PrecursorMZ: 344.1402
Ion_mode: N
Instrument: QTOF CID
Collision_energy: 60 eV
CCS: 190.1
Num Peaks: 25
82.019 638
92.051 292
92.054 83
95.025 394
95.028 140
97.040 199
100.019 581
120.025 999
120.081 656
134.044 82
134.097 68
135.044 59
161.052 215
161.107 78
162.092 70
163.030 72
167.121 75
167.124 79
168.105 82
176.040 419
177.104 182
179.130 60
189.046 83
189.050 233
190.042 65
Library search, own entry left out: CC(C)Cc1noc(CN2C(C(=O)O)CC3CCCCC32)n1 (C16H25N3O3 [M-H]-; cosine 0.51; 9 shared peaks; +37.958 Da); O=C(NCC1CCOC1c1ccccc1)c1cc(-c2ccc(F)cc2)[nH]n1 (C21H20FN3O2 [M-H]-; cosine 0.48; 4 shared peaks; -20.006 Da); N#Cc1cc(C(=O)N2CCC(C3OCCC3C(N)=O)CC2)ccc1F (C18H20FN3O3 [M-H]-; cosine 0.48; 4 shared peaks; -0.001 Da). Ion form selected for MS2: [M-H]-. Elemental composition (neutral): C18H20FN3O3. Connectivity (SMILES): c1cc(-c2noc(CN3C(C(=O)O)CC4CCCCC43)n2)ccc1F. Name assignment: 1-{[3-(4-fluorophenyl)-1,2,4-oxadiazol-5-yl]methyl}-octahydro-1H-indole-2-carboxylic acid.
